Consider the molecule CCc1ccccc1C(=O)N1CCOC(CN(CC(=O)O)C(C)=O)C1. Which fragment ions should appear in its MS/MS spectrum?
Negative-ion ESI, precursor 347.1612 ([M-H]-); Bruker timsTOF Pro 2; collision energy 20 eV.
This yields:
Intense, above 30% of base peak: [347.1619 [C18H23N2O5-], 305.1514 [C16H21N2O4-]]
Moderate, 5-30%: [72.0455 [C3H6NO-], 149.0607, 192.1038 [C11H14NO2-]]
Ion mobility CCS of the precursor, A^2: 179.6
